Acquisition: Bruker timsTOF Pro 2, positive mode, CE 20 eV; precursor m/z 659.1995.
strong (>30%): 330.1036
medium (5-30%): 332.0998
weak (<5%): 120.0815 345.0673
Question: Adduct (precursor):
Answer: [2M+H]+
Question: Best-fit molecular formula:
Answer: C15H15N5O2S
Question: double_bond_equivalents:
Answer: 11
Question: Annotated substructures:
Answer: aniline nitrogen, sulfonamide, benzene ring
Question: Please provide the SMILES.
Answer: Cc1cccc(C)c1NS(=O)(=O)c1cccc(-n2cnnn2)c1
